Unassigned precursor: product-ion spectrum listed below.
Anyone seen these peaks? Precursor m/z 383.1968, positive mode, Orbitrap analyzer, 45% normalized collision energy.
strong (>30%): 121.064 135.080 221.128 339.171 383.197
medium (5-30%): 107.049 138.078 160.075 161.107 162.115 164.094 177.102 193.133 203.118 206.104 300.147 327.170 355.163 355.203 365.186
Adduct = [M+H]+
Neutral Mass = 382.1893
Precursor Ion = C22H27N2O4+
Fragments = 339.171 C20H23N2O3+; 221.128 C12H17N2O2+; 135.080 C9H11O+
Diagnostic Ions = 107.049 = hydroxybenzyl
Formula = C22H26N2O4
Rdbe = 11
Groups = amide; lactam; methoxy; benzene ring
Smiles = CCOc1ccc(CC(=O)Nc2ccc(N3CCCCC3=O)c(OC)c2)cc1
